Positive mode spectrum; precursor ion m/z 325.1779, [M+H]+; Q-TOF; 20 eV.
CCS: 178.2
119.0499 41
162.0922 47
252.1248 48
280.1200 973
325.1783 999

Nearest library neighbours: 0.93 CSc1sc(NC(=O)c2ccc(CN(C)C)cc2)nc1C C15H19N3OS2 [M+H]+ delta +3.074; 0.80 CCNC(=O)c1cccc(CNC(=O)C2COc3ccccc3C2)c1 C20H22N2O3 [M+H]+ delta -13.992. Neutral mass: 324.1699. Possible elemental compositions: C16H24F4O2 (-1.9 ppm), C17H20N6O (+2.4 ppm), C15H25N4O2P (-2.7 ppm); 35 CHNOPSFCl formulas within 10 ppm. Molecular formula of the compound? C17H20N6O. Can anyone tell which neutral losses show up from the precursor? C2H7N (dimethylamine or ethylamine) to 280.1200. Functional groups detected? amide; benzene ring; imidazole; pyrimidine. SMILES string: n1cnc2c(ncn2CC)c1NCc1cccc(C(=O)N(C)C)c1.
